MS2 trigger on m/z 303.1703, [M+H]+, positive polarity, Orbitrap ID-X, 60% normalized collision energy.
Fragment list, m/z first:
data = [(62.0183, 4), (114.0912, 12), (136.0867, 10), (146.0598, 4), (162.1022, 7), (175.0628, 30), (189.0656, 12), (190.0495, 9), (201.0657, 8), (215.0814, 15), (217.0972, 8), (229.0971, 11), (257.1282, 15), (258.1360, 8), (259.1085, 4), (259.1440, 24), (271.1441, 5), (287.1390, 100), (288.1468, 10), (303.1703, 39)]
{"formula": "C17H22N2O3", "smiles": "COc1cc2nccc(N3CCC(CO)CC3)c2cc1OC"}
